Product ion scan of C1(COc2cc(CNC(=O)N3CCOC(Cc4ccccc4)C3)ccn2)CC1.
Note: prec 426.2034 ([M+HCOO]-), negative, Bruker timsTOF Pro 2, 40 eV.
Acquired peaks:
m/z (Th) | Rel. Int. | Annotation
91.056 | 100 | C7H7-
119.051 | 17 | C8H7O-
176.106 | 12 | C11H14NO-
203.082 | 100 | C11H11N2O2-
